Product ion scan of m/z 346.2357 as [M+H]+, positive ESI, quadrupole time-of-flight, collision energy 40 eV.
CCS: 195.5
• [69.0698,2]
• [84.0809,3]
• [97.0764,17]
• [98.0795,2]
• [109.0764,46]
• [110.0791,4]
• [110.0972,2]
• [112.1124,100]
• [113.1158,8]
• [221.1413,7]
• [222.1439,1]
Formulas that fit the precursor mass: C14H28FN7O2 (-1.2 ppm), C19H30F3NO (+1.4 ppm), C17H27N7O (+2.1 ppm), C22H29F2N (+4.7 ppm), C19H33F2NS (-5.1 ppm); 17 CHNOPSFCl formulas within 10 ppm
What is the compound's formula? C17H27N7O
Which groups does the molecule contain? tertiary amine; urea; piperidine; pyrazole
Proposed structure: Cc1c(CNC(=O)Nc2cnn(CCN3CCCCC3)c2)cnn1C
